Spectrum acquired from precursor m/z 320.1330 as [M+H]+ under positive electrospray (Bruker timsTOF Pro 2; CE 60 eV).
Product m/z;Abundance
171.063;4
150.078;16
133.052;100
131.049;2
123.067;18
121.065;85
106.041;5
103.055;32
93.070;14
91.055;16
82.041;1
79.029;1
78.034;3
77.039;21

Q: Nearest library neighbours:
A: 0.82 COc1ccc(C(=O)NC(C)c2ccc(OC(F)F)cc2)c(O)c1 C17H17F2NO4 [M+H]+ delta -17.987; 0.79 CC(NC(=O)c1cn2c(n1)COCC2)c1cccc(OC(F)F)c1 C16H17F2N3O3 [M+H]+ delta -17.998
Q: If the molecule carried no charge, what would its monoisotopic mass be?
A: 319.1245
Q: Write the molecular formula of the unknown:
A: C15H15F2N5O
Q: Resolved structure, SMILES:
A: CC(Nc1ncnc2nn(C)cc12)c1ccc(OC(F)F)cc1
